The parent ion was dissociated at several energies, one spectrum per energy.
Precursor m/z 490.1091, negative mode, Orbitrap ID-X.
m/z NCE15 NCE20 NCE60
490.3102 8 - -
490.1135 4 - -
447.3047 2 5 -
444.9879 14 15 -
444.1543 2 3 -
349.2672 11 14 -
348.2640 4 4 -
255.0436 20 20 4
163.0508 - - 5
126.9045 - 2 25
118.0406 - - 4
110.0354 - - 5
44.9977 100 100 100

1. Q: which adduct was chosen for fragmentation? [M+HCOO]-
2. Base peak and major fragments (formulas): 255.0436 C10H11N2O4S-
3. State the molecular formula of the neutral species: C21H20FN3O5S
4. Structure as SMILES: Cc1onc(-c2ccc(F)cc2)c1COc1ccc(C(=O)N2CCS(=O)(=O)CC2)cn1
5. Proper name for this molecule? Basmisanil
